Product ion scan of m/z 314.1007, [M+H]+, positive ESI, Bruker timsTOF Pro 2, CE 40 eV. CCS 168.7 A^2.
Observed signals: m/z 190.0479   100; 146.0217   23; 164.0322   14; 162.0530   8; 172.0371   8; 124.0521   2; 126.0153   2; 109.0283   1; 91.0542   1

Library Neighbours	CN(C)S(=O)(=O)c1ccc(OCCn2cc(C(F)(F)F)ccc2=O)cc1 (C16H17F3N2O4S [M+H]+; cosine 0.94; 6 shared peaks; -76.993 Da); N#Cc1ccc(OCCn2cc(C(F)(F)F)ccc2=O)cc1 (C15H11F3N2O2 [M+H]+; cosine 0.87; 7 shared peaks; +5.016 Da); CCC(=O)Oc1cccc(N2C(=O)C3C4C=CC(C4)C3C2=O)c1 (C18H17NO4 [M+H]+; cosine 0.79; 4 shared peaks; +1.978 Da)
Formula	C15H14F3NO3
Fragments	190.0479 C8H7F3NO+; 164.0322 C6H5F3NO+; 146.0217 C6H3F3N+
Rdbe	8
Smiles	COc1ccc(OCCn2cc(C(F)(F)F)ccc2=O)cc1
